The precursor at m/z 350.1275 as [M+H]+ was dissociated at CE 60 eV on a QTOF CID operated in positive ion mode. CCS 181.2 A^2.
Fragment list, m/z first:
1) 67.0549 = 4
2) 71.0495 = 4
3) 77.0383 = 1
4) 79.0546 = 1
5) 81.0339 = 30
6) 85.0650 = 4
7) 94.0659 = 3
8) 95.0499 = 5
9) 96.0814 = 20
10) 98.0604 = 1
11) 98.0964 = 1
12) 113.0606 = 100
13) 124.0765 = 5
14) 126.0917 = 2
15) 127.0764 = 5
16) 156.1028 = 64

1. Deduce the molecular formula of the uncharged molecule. C17H20ClN3O3
2. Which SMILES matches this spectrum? COC(=O)C1CCN(CCc2nc(-c3cccc(Cl)c3)no2)CC1
